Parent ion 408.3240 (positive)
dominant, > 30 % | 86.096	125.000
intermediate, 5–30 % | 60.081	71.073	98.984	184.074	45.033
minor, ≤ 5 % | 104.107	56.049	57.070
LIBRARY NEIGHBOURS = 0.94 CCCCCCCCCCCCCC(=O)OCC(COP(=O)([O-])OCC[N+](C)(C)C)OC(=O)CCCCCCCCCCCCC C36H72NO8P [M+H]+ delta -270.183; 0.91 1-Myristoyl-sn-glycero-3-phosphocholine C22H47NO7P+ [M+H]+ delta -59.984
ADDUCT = [M]+
FORMULA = C21H47NO4P+
PRECURSOR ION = C21H47NO4P+
FRAGMENTS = 125.000 C2H6O4P+, 86.096 C5H12N+, 60.081 C3H10N+
DIAGNOSTIC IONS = 184.074 = phosphocholine head group, 104.107 = choline, 60.081 = protonated trimethylamine, 57.070 = butyl cation
CLASS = Quaternary ammonium salts
NP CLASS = Fatty acids / Glycerophospholipids
NAME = Miltefosine
SMILES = C(CCCCCC)CCCCCCCCCOP(=O)(O)OCC[N+](C)(C)C
REPORTED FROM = Xenorhabdus nematophila, Carica papaya
INSTRUMENT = Orbitrap ID-X
COLLISION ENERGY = 60% (normalized)
